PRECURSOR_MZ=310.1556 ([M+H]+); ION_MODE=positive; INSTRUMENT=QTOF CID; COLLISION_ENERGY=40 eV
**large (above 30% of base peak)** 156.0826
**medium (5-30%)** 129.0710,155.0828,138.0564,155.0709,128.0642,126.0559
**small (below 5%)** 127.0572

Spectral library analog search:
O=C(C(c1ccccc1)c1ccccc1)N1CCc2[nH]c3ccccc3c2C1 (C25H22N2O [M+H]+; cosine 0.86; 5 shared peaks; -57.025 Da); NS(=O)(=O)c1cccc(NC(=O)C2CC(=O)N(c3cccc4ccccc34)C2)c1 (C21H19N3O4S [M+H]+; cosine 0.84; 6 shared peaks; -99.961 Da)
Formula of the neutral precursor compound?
C18H19N3O2
Interpreted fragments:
156.0826 C11H10N+; 155.0828 C7H11N2O2+; 138.0564 C7H8NO2+; 129.0710 C10H9+; 128.0642 C10H8+; 126.0559 C6H8NO2+
Annotated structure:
N#Cc1ccc2c(c1)CCCC2NCc1noc2c1COCC2
